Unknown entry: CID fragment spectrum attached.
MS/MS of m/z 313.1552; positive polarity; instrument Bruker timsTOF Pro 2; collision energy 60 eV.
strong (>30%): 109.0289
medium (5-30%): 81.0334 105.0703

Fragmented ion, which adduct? [M+H]+
Monoisotopic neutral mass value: 312.1474
Give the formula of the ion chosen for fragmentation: C18H21N2O3+
Which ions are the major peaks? 109.0289 C6H5O2+, 105.0703 C8H9+, 81.0334 C5H5O+
Peak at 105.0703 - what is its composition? C8H9+
Going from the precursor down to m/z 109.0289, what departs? C12H16N2O
Formula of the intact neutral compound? C18H20N2O3
What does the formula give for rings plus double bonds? 10
Annotated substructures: amide, lactam, benzene ring, furan
Identify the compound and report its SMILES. Cc1cc(C(=O)N2CCCNC(=O)C2Cc2ccccc2)co1
